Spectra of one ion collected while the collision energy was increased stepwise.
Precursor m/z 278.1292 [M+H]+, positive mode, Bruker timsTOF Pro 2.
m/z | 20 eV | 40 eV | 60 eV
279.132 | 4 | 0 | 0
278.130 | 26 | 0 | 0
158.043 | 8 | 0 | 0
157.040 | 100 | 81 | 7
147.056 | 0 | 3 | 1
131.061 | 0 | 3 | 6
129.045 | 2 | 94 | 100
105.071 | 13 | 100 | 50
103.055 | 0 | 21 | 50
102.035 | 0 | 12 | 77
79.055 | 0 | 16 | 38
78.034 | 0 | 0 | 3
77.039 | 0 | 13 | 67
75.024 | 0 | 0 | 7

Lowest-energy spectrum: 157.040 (C9H5N2O+) on top. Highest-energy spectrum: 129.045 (C8H5N2+) on top.
Q: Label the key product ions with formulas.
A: 157.040 C9H5N2O+, 129.045 C8H5N2+, 105.071 C8H9+, 103.055 C8H7+, 79.055 C6H7+, 77.039 C6H5+
Q: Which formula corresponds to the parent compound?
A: C17H15N3O
Q: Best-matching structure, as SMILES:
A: O=C(NCCc1ccccc1)c1ccc2nccnc2c1
Q: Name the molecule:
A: N-(2-phenylethyl)quinoxaline-6-carboxamide
